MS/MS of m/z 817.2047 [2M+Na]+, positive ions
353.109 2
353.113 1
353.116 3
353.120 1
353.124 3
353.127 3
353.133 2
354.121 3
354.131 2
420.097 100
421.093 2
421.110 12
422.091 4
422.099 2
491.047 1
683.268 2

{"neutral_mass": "397.1072", "formula": "C18H18F3N3O2S", "instrument": "Bruker timsTOF Pro 2", "collision_energy": "20 eV", "ccs": "262.1"}
